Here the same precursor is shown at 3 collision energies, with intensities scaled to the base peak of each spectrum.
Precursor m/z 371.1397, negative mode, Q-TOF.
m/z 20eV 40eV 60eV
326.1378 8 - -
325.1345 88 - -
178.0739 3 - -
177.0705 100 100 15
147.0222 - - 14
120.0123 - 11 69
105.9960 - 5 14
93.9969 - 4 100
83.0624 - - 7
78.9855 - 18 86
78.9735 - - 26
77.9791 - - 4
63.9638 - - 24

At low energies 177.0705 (C6H13N2O2S-) dominates the spectrum; 93.9969 (CH4NO2S-) does so at high energies.
adduct: [M+HCOO]-
formula: C14H22N4O3S
smiles: CC(NC(=O)N1CCCN(S(C)(=O)=O)CC1)c1cccnc1
